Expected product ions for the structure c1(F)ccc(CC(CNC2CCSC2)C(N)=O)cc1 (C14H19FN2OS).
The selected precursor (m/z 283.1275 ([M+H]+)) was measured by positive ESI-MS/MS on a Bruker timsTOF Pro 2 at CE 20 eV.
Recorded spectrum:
Product m/z	87.026	116.053	168.082	283.128
Abund	25	100	7	58
ann	C4H7S+	C5H10NS+	C9H11FNO+	C14H20FN2OS+
CCS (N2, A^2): 160.4
